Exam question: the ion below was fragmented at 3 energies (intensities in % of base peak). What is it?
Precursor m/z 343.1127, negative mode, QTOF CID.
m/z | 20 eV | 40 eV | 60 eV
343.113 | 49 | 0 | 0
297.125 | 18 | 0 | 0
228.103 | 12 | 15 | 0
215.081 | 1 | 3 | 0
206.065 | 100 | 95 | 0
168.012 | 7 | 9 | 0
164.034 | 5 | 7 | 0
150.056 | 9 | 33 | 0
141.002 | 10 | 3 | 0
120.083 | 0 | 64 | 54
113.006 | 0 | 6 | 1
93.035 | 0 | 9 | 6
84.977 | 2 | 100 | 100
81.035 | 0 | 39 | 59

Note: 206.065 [C11H12NOS-] is the top peak at low CE, replaced by 84.977 [C3HOS-] once the energy is high.
1. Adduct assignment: [M-H]-
2. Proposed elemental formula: C18H20N2O3S
3. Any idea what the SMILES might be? c1cc(C(=O)N2CSCC2C(=O)Nc2ccc(C)cc2C)oc1C
